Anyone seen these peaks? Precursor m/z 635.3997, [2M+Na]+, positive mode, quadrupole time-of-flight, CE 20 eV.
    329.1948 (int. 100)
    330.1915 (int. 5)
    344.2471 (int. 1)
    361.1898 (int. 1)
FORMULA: C16H26N4O2
PRECURSOR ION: C32H52N8NaO4+
